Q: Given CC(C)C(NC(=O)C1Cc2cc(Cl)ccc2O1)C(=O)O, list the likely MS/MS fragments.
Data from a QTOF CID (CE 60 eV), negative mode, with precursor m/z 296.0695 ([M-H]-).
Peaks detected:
s > 30 %: 153.0110
m 5–30 %: 117.0338
w ≤ 5 %: 67.0187; 89.0404; 116.0713; 126.9957; 141.0108; 145.0286; 150.9958
Ion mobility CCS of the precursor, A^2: 173.2
